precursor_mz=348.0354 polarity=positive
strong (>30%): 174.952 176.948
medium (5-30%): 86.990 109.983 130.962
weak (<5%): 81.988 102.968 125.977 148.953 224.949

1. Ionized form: [M+H]+
2. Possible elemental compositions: C14H7F2N5O2S (-2.1 ppm), C11H13F4NO3S2 (+2.4 ppm), C11H5N7O7 (+8.9 ppm), C21H8ClF2N (-9.2 ppm); 112 CHNOPSFCl formulas within 10 ppm
3. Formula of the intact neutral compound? C11H13F4NO3S2
4. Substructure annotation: amide, sulfone, thiophene
5. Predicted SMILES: CCCN(CC(F)F)C(=O)c1sccc1S(=O)(=O)C(F)F
6. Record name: N-(2,2-difluoroethyl)-3-difluoromethanesulfonyl-N-propylthiophene-2-carboxamide
7. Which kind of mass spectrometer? Bruker timsTOF Pro 2
8. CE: 40 eV
9. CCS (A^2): 161.5
